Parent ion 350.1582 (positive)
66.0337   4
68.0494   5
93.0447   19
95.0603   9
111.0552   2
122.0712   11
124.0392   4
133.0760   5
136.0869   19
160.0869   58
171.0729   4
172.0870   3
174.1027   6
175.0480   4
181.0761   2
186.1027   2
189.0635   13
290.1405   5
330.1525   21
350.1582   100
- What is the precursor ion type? [M+H]+
- Which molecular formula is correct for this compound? C17H18F3N5
- Which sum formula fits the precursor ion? C17H19F3N5+
- Detected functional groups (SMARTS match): pyridine, pyrrolidine, pyrimidine, trifluoromethyl
- Which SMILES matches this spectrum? Cc1ccnc(N2CC3CN(c4ccc(C(F)(F)F)nc4)CC3C2)n1
- Instrument: Orbitrap ID-X, MSn scans merged into one pseudo-MS2
- CE: NCE 20/40/45/60 merged
